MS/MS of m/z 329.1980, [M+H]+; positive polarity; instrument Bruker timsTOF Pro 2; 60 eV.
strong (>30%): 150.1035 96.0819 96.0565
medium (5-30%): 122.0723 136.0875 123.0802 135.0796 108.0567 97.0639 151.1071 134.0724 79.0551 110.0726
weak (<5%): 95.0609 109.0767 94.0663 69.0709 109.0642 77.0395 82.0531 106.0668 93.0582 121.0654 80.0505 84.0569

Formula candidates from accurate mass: C11H24N10S (+0.3 ppm), C13H27F3N4S (-0.4 ppm), C18H24N4O2 (+2.4 ppm), C14H30ClFN2O3 (-6.6 ppm), C23H24N2 (-9.8 ppm); 30 CHNOPSFCl formulas within 10 ppm
Which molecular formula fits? C18H24N4O2
Main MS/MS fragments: 150.1035 C8H12N3+; 136.0875 C7H10N3+; 134.0724 C7H8N3+; 123.0802 C8H11O+; 122.0723 C6H8N3+; 108.0567 C5H6N3+; 96.0565 C4H6N3+; 79.0551 C6H7+
Can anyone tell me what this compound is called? N-ethyl-3-methyl-2-({5H,6H,7H,8H,9H-[1,2,4]triazolo[4,3-a]azepin-3-yl}methoxy)benzamide
Give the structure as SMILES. CCNC(=O)c1cccc(C)c1OCc1nnc2n1CCCCC2
